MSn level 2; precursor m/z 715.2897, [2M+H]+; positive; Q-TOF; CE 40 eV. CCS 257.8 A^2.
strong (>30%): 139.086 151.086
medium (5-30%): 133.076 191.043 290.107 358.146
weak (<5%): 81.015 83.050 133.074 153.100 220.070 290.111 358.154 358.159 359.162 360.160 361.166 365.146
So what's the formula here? C15H18F3N5O2
Identify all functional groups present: amide; pyrazole; trifluoromethyl
What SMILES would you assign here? Cc1nn(CC(F)(F)F)cc1C(=O)NCC1CCOC1c1cn[nH]c1
